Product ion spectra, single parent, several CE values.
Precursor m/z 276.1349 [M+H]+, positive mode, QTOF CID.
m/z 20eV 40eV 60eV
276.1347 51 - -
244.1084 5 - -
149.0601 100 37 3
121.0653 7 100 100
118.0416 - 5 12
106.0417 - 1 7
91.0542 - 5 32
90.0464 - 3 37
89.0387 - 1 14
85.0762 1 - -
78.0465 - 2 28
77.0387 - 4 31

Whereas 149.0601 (C9H9O2+) is the most intense fragment under gentle conditions, 121.0653 (C8H9O+) prevails under harsh ones.
Formula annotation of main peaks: 149.0601 C9H9O2+, 121.0653 C8H9O+, 91.0542 C7H7+, 90.0464 C7H6+, 89.0387 C7H5+, 78.0465 C6H6+, 77.0387 C6H5+
Proposed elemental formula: C14H17N3O3
Name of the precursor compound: methyl 4-({[5-(propan-2-yl)-1,3,4-oxadiazol-2-yl]amino}methyl)benzoate
In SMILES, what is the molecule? COC(=O)c1ccc(CNc2nnc(C(C)C)o2)cc1
